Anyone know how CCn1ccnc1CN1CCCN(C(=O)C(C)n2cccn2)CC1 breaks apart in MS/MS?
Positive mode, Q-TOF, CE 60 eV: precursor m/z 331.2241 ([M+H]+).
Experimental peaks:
mz:
70.066; 81.045; 95.061; 98.060; 109.076; 121.076; 124.077; 192.114
abundance:
10; 84; 100; 33; 92; 7; 4; 20
